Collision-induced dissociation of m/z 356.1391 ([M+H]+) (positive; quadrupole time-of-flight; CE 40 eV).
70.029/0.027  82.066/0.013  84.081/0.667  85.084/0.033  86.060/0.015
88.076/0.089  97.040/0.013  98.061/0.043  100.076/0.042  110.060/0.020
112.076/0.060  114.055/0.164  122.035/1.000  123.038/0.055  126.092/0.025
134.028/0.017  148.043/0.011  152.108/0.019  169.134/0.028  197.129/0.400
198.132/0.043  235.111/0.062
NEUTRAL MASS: 355.1314
CANDIDATE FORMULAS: C14H21N5O4S (+1.1 ppm), C12H23F5NO3P (-4.9 ppm), C16H22ClN3O4 (+5.5 ppm), C17H23FNO4P (-8.6 ppm); 72 CHNOPSFCl formulas within 10 ppm
FORMULA: C14H21N5O4S
FRAGMENTS: 122.035 C5H4N3O+; 88.076 C4H10NO+; 84.081 C5H10N+
GROUPS: sulfonamide, urea, piperidine, morpholine
SMILES: O=C(Nc1ccnnc1)N1CCCC(S(=O)(=O)N2CCOCC2)C1
